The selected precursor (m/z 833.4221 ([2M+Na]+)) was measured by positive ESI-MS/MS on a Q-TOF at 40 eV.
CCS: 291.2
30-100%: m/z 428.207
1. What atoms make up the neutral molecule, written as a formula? C23H27N5O2
2. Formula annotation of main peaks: 428.207 C23H27N5NaO2+
